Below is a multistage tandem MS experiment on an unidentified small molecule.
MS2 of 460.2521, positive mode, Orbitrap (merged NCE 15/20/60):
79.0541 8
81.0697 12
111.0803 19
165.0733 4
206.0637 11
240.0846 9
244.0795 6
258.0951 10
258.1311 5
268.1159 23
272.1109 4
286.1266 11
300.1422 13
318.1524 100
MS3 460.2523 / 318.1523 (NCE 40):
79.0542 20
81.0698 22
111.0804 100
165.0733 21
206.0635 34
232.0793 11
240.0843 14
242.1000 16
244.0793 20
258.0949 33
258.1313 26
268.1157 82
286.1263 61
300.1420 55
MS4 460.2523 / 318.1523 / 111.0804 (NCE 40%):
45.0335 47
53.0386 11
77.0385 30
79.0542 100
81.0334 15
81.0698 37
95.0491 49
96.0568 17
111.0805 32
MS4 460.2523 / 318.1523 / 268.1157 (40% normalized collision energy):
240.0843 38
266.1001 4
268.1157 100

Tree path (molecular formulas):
C26H38NO4S+, minus C8H14O2 gives C18H24NO2S+, minus C11H13NOS gives C7H11O+
C26H38NO4S+, minus C8H14O2 gives C18H24NO2S+, minus CH6O2 gives C17H18NS+
Adduct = [M+H]+
Formula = C26H37NO4S
Smiles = COC1CCC(N(C(=O)C2CCC(C)CC2)c2cc(C3=CCCCC3)sc2C(=O)O)CC1
